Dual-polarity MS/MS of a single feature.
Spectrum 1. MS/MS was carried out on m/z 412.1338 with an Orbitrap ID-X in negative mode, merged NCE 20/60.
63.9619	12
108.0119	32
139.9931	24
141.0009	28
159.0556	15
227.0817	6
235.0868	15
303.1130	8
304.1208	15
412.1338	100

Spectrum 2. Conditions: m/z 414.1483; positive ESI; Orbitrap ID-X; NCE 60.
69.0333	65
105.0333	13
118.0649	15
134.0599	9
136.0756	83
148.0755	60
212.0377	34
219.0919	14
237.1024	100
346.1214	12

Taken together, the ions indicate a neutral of 413.1411 from 412.1338 as [M-H]-; 413.1410 from 414.1483 as [M+H]+.
Candidate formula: C21H23N3O4S. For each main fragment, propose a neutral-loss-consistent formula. from the [M-H]- precursor, 304.1208 C19H16N2O2-, 235.0868 C15H11N2O-, 159.0556 C9H7N2O-, 141.0009 C6H5O2S-, 108.0119 C2H6NO2S-. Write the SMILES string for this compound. CN(C)S(=O)(=O)c1ccc(C(=O)Nc2ccc3c(c2)N(C(=O)C2CC2)CC3)cc1.
